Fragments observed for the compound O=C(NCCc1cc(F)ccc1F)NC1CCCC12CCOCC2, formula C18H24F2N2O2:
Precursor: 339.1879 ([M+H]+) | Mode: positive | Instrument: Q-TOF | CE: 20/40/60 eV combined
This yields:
77.0397 (40), 79.0555 (47), 91.0555 (28), 93.0711 (102), 95.0866 (366, C7H11+), 101.0394 (136), 109.1020 (32, C8H13+), 121.0457 (187), 121.1020 (66), 139.1126 (202, C9H15O+), 141.0519 (681, C8H7F2+), 156.1387 (172, C9H18NO+), 158.0785 (999, C8H10F2N+), 182.1182 (90, C10H16NO2+), 201.0843 (78, C9H11F2N2O+), 339.1881 (250, C18H25F2N2O2+)
